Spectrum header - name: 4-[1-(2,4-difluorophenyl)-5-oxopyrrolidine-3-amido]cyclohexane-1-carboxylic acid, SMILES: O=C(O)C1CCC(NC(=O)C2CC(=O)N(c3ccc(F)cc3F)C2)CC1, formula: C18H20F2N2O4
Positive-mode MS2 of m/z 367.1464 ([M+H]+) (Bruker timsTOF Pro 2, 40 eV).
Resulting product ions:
81.0711; 97 C6H9+
95.0302; 25
100.0401; 44 C4H6NO2+
142.0469; 1000 C7H6F2N+
180.1027; 27
196.0575; 66 C10H8F2NO+
CCS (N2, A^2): 193.1
